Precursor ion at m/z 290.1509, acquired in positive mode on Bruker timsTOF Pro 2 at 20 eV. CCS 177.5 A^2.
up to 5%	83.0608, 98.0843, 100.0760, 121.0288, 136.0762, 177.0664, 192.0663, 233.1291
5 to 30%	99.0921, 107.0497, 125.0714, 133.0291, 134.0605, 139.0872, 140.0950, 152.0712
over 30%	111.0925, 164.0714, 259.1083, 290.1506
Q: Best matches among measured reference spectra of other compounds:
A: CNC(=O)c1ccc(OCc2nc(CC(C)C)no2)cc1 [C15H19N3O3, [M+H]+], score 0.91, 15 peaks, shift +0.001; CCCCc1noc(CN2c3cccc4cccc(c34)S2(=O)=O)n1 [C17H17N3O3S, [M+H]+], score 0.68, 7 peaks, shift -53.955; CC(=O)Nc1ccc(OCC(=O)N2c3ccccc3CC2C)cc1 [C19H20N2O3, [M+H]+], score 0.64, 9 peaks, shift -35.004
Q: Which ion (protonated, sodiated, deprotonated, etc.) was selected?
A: [M+H]+
Q: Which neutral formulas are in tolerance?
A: C8H19N9OS (+1.0 ppm), C15H19N3O3 (+3.4 ppm), C9H21F2N3O5 (-4.5 ppm); 21 CHNOPSFCl formulas within 10 ppm
Q: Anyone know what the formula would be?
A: C15H19N3O3
Q: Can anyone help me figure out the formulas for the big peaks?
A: 259.1083 C14H15N2O3+; 164.0714 C9H10NO2+; 111.0925 C6H11N2+; 107.0497 C7H7O+; 99.0921 C5H11N2+
Q: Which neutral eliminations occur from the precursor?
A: CH5N (methylamine) to 259.1083
Q: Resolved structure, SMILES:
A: CCCCc1noc(COc2ccc(C(=O)NC)cc2)n1
